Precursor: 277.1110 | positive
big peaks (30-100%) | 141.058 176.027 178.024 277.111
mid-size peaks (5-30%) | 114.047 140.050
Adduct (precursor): [M+H]+. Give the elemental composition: C15H17ClN2O. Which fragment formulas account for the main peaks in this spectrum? 176.027 C10H7ClN+, 141.058 C10H7N+, 140.050 C10H6N+. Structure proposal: Clc1cc(CN2CCC(O)CC2)c2ncccc2c1. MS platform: Bruker timsTOF Pro 2. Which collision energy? 20/40/60 eV combined. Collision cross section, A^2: 160.6.
